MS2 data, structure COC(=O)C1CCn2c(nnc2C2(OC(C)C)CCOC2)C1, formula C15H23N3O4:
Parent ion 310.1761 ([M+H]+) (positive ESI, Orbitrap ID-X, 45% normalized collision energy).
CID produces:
over 30%: 182.0925 [C8H12N3O2+]
5 to 30%: 84.0804; 87.0438 [C4H7O2+]; 122.0710 [C6H8N3+]; 140.0704; 176.1306; 268.1295 [C12H18N3O4+]
up to 5%: 56.0492; 59.0488 [C3H7O+]; 69.0331 [C4H5O+]; 111.0262; 112.0755; 146.0710 [C8H8N3+]; 150.0663 [C7H8N3O+]; 162.1028 [C9H12N3+]; 208.1083 [C10H14N3O2+]; 222.0875 [C10H12N3O3+]; 222.1242 [C11H16N3O2+]; 250.1192 [C12H16N3O3+]; 310.1777
